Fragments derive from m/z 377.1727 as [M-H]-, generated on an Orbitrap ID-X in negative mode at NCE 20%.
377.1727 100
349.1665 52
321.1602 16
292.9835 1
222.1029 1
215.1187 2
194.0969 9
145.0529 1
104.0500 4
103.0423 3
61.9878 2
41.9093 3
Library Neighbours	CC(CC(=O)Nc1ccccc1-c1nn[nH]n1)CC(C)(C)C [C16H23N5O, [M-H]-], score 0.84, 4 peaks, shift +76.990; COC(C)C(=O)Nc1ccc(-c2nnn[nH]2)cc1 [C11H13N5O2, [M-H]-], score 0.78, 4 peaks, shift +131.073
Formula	C20H22N6O2
Fragments	104.0500 C7H6N-; 103.0423 C7H5N-
Rdbe	13
Smiles	O=C(CN1CCC(OCc2ccccc2)C1)Nc1cccc(-c2nn[nH]n2)c1
